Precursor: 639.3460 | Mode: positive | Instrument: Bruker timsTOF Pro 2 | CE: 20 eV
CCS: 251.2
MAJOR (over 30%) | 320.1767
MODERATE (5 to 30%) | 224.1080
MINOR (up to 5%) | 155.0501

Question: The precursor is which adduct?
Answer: [2M+H]+
Question: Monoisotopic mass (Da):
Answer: 319.1685
Question: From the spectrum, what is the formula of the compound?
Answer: C20H21N3O
Question: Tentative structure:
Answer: Cc1n[nH]c(C)c1C1CCCN1C(=O)c1cccc2ccccc12
Question: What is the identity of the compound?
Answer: 3,5-dimethyl-4-[1-(naphthalene-1-carbonyl)pyrrolidin-2-yl]-1H-pyrazole
